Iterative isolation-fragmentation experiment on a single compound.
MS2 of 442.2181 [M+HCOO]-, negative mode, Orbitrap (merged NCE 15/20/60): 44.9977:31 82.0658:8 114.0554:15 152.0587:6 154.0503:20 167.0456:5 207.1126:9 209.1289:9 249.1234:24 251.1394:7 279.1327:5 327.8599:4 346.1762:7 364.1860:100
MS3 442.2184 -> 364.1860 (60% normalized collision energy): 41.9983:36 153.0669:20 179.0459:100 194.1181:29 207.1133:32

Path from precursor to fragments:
C20H32N3O8- -(C2H6O3)-> C18H26N3O5-
Q: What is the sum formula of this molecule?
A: C19H31N3O6
Q: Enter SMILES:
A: CCCNC(=O)C1OC1C(=O)NC(C(=O)N1CCCC1C(=O)OC)C(C)CC
